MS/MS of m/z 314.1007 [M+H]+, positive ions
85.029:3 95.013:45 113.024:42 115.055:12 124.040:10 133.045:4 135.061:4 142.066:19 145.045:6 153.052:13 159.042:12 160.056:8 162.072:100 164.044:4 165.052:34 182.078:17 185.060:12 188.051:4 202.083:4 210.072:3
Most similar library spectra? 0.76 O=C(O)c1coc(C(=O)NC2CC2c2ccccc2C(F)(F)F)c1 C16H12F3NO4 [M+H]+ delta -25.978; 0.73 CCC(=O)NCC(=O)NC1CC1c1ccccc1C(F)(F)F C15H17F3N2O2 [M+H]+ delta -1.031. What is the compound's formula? C15H14F3NO3. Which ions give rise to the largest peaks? 159.042 C8H6F3+, 153.052 C9H7F2+, 115.055 C9H7+, 113.024 C5H5O3+, 95.013 C5H3O2+. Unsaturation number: 8. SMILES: O=C(O)C1(C(=O)NC2CC2c2ccccc2C(F)(F)F)CC1. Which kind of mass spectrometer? Bruker timsTOF Pro 2. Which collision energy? 40 eV. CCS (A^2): 163.8.
